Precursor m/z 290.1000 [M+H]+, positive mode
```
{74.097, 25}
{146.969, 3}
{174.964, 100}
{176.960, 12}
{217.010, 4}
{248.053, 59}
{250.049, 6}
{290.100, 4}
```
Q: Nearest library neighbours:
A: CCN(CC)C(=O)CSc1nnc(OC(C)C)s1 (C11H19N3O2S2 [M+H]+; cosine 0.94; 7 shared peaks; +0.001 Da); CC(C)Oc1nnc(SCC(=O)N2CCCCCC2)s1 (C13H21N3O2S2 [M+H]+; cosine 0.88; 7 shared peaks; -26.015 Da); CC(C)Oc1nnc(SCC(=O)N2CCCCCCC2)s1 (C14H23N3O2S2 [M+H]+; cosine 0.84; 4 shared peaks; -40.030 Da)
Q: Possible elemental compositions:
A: C11H19N3O2S2 (+3.0 ppm), C8H15ClF3N5O (+3.5 ppm), C19H12FNO (+8.4 ppm), C6H17F2N7S2 (-9.6 ppm); 37 CHNOPSFCl formulas within 10 ppm
Q: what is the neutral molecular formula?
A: C11H19N3O2S2
Q: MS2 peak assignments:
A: 248.053 C8H14N3O2S2+; 217.010 C7H9N2O2S2+; 174.964 C4H3N2O2S2+; 74.097 C4H12N+
Q: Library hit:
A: N-(2-methylpropyl)-2-{[5-(propan-2-yloxy)-1,3,4-thiadiazol-2-yl]sulfanyl}acetamide
Q: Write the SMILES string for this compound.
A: CC(C)CNC(=O)CSc1nnc(OC(C)C)s1
Q: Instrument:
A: Bruker timsTOF Pro 2
Q: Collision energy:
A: 20 eV
Q: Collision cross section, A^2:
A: 170.3
